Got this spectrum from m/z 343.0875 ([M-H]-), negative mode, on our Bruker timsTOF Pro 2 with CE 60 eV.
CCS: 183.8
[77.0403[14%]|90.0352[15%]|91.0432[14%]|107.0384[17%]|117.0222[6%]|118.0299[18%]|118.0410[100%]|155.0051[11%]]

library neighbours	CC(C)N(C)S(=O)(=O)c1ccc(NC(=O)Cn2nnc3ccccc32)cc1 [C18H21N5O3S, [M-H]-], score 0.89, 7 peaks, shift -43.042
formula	C16H16N4O3S
rdbe	11
smiles	c12ccccc1nnn2CC(=O)Nc1ccc(S(=O)(=O)CC)cc1
name	2-(1H-1,2,3-benzotriazol-1-yl)-N-[4-(ethanesulfonyl)phenyl]acetamide
